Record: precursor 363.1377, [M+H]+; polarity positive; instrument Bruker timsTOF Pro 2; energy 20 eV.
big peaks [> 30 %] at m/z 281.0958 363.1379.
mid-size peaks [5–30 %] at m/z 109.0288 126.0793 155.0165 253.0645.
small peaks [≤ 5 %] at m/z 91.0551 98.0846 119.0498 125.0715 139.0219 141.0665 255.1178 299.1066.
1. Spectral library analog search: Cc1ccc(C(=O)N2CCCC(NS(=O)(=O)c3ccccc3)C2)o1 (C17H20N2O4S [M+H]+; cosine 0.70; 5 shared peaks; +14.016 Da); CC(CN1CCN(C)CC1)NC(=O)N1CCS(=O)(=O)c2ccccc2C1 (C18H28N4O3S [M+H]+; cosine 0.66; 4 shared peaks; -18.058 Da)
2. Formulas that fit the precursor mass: C18H22N2O4S (+1.1 ppm), C21H18F4O (+2.9 ppm), C19H15FN6O (+3.6 ppm), C15H26N2O4S2 (-8.2 ppm), C13H20ClFN6O3 (+9.6 ppm); 101 CHNOPSFCl formulas within 10 ppm
3. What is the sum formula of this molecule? C18H22N2O4S
4. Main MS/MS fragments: 281.0958 C13H17N2O3S+, 253.0645 C11H13N2O3S+, 155.0165 C7H7O2S+, 126.0793 C6H10N2O+, 109.0288 C6H5O2+
5. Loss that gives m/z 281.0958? C5H6O
6. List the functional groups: amide, sulfonamide, benzene ring, furan
7. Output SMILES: Cc1ccc(S(=O)(=O)N2CCCN(C(=O)c3occc3C)CC2)cc1
8. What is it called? 1-(4-methylbenzenesulfonyl)-4-(3-methylfuran-2-carbonyl)-1,4-diazepane
